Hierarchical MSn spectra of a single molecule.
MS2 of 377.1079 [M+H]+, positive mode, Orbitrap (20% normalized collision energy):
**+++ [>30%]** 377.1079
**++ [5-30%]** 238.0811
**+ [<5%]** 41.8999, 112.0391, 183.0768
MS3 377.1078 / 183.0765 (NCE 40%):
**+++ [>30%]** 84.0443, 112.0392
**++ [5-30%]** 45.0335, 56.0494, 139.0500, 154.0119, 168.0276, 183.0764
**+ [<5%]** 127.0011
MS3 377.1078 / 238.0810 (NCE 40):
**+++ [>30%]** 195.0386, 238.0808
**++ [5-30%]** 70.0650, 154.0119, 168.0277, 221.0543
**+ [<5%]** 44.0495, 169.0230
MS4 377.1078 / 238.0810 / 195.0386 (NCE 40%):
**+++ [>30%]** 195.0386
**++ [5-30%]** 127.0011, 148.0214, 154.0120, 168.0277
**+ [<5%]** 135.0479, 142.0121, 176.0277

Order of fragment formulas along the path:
C17H18FN4O3S+, minus C9H7FN2S gives C8H11N2O3+
C17H18FN4O3S+, minus C6H5NO3 gives C11H13FN3S+, minus C2H5N gives C9H8FN2S+
- Based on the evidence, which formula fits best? C17H17FN4O3S
- Annotation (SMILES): O=C(CN1C(=O)CCC1=O)N1CCN(c2nc3c(F)cccc3s2)CC1
